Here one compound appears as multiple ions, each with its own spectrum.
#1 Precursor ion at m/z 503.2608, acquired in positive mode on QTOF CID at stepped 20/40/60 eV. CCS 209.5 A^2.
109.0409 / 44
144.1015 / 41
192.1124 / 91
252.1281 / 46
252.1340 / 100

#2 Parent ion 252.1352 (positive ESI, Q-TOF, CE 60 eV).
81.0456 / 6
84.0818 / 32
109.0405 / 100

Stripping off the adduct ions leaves 251.1268 from 503.2608 as [2M+H]+; 251.1279 from 252.1352 as [M+H]+.
Neutral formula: C12H17N3O3
Fragment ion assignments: from the [2M+H]+ precursor, 252.1340 C12H18N3O3+, 192.1124 C10H14N3O+, 144.1015 C7H14NO2+, 109.0409 C5H5N2O+
Assigned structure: [nH]1cc(C)c(C(=O)N2CCCCC2CC(=O)O)n1
What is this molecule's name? 2-[1-(4-methyl-1H-pyrazole-3-carbonyl)piperidin-2-yl]acetic acid
